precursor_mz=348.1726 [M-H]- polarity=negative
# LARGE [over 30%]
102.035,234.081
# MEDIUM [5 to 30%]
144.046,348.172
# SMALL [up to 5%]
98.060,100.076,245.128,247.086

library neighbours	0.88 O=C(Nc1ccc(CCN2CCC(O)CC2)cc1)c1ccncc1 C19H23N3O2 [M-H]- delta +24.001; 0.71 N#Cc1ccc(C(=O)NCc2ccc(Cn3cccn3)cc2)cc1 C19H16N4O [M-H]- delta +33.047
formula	C21H23N3O2
fragments	234.081 C15H10N2O-, 144.046 C9H6NO-, 102.035 C7H4N-
groups	amide; alcohol; tertiary amine; nitrile; benzene ring; piperidine
smiles	N#Cc1ccc(C(=O)Nc2ccc(CCN3CCC(O)CC3)cc2)cc1
instrument	Bruker timsTOF Pro 2
collision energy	40 eV
ccs	199.1
